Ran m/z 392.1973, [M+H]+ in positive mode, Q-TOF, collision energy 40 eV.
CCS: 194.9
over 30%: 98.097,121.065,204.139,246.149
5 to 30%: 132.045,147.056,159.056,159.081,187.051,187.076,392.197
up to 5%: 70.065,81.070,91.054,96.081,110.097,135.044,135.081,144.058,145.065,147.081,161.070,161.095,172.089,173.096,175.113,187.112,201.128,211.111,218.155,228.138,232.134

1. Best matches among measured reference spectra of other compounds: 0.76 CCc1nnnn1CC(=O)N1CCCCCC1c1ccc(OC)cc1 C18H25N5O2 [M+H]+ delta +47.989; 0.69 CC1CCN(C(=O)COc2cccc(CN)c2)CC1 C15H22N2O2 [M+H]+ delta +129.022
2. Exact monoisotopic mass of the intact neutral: 391.1896
3. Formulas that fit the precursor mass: C23H25N3O3 (+1.1 ppm), C11H28F2N7O4P (-2.1 ppm), C15H29F4N3O2S (-4.2 ppm); 80 CHNOPSFCl formulas within 10 ppm
4. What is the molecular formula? C23H25N3O3
5. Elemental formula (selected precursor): C23H26N3O3+
6. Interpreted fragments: 246.149 C15H20NO2+; 204.139 C13H18NO+; 159.081 C11H11O+; 159.056 C9H7N2O+; 147.056 C8H7N2O+; 132.045 C8H6NO+; 121.065 C8H9O+; 98.097 C6H12N+
7. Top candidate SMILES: COc1ccc(C2CCCCCN2C(=O)Cn2ncc(=O)c3ccccc32)cc1
